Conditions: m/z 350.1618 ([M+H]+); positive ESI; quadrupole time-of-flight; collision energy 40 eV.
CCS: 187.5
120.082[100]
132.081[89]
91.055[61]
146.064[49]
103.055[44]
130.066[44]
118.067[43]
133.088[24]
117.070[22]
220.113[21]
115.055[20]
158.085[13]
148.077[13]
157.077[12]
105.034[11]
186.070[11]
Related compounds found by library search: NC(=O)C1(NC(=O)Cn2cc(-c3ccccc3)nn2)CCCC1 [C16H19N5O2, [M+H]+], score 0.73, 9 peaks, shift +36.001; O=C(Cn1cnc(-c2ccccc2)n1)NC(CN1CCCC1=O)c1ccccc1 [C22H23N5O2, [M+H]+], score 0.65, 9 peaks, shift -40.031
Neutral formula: C19H19N5O2
Note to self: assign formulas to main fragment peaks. 132.081 C9H10N+, 130.066 C9H8N+, 120.082 C8H10N+, 118.067 C8H8N+, 117.070 C9H9+, 115.055 C9H7+, 103.055 C8H7+, 91.055 C7H7+
Putative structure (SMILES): NC(=O)C(Cc1ccccc1)NC(=O)Cn1cc(-c2ccccc2)nn1
